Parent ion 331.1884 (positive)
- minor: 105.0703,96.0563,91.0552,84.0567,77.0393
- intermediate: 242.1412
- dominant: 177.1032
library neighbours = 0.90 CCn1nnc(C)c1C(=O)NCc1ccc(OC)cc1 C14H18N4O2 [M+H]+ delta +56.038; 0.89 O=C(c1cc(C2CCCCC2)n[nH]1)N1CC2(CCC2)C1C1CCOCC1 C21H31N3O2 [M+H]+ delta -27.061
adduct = [M+H]+
formula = C16H22N6O2
smiles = NC(=O)CCn1ccc(NC(=O)c2cc(C3CCCCC3)n[nH]2)n1
instrument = Bruker timsTOF Pro 2
collision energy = 60 eV
ccs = 188.1
